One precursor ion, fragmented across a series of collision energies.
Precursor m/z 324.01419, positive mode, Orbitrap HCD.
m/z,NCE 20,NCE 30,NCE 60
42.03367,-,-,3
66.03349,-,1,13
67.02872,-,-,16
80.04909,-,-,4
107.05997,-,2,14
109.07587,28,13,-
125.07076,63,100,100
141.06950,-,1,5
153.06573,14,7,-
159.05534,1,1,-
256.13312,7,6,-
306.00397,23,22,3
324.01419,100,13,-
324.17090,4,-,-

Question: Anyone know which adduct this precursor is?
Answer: [M+H]+
Question: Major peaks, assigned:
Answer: 306.00397 C13H10BrFN3+, 109.07587 C6H9N2+, 107.05997 C6H7N2+
Question: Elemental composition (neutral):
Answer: C13H11BrFN3O
Question: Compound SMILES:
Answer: Cc1cc(C)nc(C(=O)Nc2ccc(Br)cc2F)n1
